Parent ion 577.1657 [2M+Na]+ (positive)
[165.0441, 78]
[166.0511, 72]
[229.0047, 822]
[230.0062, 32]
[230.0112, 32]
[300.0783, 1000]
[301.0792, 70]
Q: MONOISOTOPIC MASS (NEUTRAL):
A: 277.0885
Q: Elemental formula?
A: C13H15N3O2S
Q: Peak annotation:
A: 229.0047 C9H6N2NaO2S+
Q: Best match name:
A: N-(quinolin-8-yl)pyrrolidine-1-sulfonamide
Q: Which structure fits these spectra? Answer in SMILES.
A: O=S(=O)(Nc1cccc2cccnc12)N1CCCC1
Q: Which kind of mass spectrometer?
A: Bruker timsTOF Pro 2
Q: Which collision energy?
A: 20/40/60 eV combined
Q: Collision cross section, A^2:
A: 231.6
